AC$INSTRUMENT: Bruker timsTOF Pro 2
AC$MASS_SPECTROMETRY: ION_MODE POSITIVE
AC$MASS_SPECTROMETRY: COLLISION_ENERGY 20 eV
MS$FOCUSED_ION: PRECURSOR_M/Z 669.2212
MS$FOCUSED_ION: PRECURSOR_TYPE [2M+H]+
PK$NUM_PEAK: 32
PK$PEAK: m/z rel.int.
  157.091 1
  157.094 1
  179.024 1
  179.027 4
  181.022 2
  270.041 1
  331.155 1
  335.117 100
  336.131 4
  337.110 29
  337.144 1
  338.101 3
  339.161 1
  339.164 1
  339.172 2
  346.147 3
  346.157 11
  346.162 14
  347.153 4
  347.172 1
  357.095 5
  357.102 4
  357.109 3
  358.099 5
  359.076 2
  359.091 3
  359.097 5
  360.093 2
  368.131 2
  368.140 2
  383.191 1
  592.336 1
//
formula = C17H19ClN2O3
groups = amide, lactam, benzene ring, furan, aryl chloride
smiles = CCN1CC(C(=O)NC(C)c2cc3cc(Cl)ccc3o2)CC1=O
